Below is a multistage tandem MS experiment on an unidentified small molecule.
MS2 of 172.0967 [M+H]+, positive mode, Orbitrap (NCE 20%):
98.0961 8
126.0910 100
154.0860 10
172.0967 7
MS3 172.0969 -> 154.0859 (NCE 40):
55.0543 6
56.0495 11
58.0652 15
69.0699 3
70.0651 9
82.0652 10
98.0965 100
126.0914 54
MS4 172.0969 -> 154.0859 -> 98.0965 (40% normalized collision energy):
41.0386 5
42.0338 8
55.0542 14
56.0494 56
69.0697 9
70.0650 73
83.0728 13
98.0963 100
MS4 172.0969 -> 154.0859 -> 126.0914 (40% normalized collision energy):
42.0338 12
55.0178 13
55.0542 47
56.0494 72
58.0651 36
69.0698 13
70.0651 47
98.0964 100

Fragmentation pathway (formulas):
C8H14NO3+ -(H2O)-> C8H12NO2+ -(C2O2)-> C6H12N+
C8H14NO3+ -(H2O)-> C8H12NO2+ -(CO)-> C7H12NO+
Which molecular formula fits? C8H13NO3. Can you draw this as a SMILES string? CC(C(=O)O)N1CCCCC1=O.
